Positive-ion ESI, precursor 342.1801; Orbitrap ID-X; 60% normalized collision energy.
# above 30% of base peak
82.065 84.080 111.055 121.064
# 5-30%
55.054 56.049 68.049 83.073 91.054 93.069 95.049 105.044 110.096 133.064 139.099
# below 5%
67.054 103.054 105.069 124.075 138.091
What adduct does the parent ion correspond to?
[M+H]+
Exact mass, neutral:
341.1739
What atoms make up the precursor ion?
C19H24N3O3+
Label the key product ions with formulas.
121.064 C8H9O+, 111.055 C5H7N2O+, 84.080 C5H10N+
What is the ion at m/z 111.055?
C5H7N2O+
Which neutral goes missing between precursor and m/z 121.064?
C11H15N3O2
Characteristic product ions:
84.080 = tetrahydropyridinium (piperidine type)
Predicted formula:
C19H23N3O3
Double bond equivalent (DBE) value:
10
Substructures:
amide; benzene ring; piperidine; pyrimidine
Resolved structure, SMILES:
Cc1cnc(OC2CCN(C(=O)C(C)Oc3ccccc3)CC2)nc1
